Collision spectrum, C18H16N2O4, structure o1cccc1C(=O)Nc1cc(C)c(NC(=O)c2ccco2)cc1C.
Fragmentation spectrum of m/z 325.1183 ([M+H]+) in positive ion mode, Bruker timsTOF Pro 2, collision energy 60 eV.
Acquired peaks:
dominant (above 30% of base peak): m/z 95.0128 [C5H3O2+]
intermediate (5-30%): m/z 91.0542, 146.0607 [C9H8NO+]
minor (below 5%): m/z 77.0386 [C6H5+], 117.0596 [C8H7N+], 118.0649 [C8H8N+], 135.0914 [C8H11N2+], 143.0734
Ion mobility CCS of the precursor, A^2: 181.6
